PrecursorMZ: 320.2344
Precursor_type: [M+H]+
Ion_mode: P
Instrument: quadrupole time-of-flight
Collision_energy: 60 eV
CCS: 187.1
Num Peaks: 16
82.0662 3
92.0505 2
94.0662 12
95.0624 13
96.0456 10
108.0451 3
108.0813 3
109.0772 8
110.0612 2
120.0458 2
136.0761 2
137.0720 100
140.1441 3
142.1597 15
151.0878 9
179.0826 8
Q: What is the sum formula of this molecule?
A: C18H29N3O2
Q: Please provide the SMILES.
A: O=c1nc(C)c(CCC(=O)N2CCC(C(C)(C)C)CC2)c(C)[nH]1
